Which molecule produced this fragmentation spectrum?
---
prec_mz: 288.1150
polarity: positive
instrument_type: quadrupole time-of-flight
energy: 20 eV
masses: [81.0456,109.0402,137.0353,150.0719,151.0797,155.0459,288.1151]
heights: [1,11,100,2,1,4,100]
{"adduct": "[M+H]+", "formula": "C15H14FN3O2", "name": "6-fluoro-1-(6-methoxypyridazine-3-carbonyl)-1,2,3,4-tetrahydroquinoline", "smiles": "COc1ccc(C(=O)N2CCCc3cc(F)ccc32)nn1"}
